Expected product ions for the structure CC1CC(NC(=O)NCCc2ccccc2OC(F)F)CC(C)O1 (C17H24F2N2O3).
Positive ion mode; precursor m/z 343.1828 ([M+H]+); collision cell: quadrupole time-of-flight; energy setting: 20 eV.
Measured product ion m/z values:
69.070 0.18 | 113.096 0.37 | 121.065 0.18 | 130.123 1.00 | 148.076 0.22 | 168.082 0.63 | 231.094 0.31 | 343.182 0.44
CCS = 174.4
